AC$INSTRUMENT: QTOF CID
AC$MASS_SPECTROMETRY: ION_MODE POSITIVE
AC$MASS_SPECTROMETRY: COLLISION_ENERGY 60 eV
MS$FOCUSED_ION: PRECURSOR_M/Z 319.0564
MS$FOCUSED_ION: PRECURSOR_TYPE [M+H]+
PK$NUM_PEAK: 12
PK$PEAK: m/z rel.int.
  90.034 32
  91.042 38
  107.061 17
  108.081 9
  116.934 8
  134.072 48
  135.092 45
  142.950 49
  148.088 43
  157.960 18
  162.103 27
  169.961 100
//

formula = C14H15BrN4
rdbe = 9
name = N-[(4-bromopyridin-2-yl)methyl]-5,6,7,8-tetrahydroquinazolin-4-amine
smiles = Brc1ccnc(CNc2ncnc3c2CCCC3)c1
